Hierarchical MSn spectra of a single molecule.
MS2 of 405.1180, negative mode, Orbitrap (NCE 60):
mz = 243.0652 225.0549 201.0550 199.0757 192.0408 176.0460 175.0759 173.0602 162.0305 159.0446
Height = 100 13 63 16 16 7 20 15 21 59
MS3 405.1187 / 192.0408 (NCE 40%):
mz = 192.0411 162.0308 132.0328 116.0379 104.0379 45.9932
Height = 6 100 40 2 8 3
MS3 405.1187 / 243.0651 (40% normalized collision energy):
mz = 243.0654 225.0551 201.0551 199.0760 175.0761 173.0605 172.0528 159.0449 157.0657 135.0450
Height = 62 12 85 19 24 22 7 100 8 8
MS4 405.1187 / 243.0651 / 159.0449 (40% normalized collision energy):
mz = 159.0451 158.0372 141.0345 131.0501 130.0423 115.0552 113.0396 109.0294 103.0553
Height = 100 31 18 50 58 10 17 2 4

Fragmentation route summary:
C20H21O9-, minus C6H10O5 gives C14H11O4-, minus C4H4O2 gives C10H7O2-
What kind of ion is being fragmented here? [M-H]-
Proposed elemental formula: C20H22O9
Record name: Astringin
Can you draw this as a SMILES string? OCC1OC(Oc2cc(O)cc(C=Cc3ccc(O)c(O)c3)c2)C(O)C(O)C1O
Detected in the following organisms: Picea glauca, Vitis vinifera, Picea abies, Picea sitchensis and 4 more
